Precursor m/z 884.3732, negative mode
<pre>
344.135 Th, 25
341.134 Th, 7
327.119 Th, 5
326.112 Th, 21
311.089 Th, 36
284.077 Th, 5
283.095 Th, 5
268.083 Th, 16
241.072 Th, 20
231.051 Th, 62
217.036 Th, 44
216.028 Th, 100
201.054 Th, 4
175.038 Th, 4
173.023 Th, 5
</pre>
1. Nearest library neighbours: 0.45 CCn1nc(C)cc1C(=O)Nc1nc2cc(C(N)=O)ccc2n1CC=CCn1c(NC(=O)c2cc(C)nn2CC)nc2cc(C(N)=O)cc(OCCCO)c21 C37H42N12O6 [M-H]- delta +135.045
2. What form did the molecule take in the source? [M+Cl]-
3. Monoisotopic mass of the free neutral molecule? 849.4034
4. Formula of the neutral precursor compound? C42H51N13O7
5. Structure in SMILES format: c1c(C(N)=O)cc(OC)c2c1nc(NC(=O)c1cc(C)nn1CC)n2CC=CCn1c(NC(=O)c2cc(C)nn2CC)nc2cc(C(N)=O)cc(OCCCN3CCOCC3)c21
6. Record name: diABZI STING agonist-1
7. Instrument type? Orbitrap ID-X
8. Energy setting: 60% (normalized)
